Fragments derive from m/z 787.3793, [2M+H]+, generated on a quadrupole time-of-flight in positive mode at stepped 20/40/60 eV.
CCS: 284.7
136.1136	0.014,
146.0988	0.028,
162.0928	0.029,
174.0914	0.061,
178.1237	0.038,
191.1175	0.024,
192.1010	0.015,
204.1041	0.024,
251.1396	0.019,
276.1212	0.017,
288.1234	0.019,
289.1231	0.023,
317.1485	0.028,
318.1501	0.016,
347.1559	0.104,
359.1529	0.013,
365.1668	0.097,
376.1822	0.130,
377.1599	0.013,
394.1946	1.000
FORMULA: C20H25F2N3O3
PRECURSOR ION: C40H51F4N6O6+
FRAGMENTS: 365.1668 C19H23F2N2O3+; 174.0914 C11H12NO+
SMILES: CC(=O)NCC12CC(C(=O)NCc3cc(F)cc(F)c3)(C1)C1(CCNCC1)O2
